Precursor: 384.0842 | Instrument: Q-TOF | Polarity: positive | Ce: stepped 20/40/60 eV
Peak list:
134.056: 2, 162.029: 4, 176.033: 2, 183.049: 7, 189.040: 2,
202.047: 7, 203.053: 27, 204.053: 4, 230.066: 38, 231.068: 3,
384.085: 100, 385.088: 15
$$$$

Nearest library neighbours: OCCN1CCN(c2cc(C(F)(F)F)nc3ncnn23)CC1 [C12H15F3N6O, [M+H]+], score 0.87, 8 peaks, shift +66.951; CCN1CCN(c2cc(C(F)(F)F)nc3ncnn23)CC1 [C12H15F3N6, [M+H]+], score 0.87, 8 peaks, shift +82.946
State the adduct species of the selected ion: [M+H]+
Monoisotopic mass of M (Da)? 383.0761
Composition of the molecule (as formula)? C16H13ClF3N5O
Q: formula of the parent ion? C16H14ClF3N5O+
Putative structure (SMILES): FC(F)(F)c1cc(N2CCOC(c3cccc(Cl)c3)C2)n2ncnc2n1
